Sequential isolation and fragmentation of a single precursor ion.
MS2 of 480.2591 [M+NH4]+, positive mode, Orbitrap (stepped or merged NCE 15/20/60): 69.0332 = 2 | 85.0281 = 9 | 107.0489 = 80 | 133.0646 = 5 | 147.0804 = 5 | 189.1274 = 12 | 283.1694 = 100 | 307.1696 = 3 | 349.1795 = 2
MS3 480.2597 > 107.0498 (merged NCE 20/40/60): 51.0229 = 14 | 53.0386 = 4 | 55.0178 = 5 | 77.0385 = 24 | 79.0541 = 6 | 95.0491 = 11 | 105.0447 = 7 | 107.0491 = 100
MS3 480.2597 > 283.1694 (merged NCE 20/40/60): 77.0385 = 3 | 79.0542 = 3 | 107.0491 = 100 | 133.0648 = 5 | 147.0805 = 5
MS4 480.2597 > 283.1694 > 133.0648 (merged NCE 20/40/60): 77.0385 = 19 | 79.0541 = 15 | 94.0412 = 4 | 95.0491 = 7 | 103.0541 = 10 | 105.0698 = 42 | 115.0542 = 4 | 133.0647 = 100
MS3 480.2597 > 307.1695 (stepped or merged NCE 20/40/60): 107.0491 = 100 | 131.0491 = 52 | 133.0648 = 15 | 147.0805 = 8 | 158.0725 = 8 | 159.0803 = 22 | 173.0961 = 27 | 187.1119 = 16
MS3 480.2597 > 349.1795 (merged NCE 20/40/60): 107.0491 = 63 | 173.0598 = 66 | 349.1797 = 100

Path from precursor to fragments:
C25H38NO8+ -(C18H31NO7)-> C7H7O+
C25H38NO8+ -(C6H15NO6)-> C19H23O2+ -(C10H14O)-> C9H9O+
C25H38NO8+ -(C4H15NO6)-> C21H23O2+
C25H38NO8+ -(C2H13NO5)-> C23H25O3+
Formula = C25H34O8
Smiles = OCC1OC(OC(CCCCc2ccc(O)cc2)CCc2ccc(O)cc2)C(O)C(O)C1O
Name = (2r,3r,4s,5s,6r)-2-[1,7-bis(4-hydroxyphenyl)heptan-3-yloxy]-6-(hydroxymethyl)oxane-3,4,5-triol
Main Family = Betulaceae
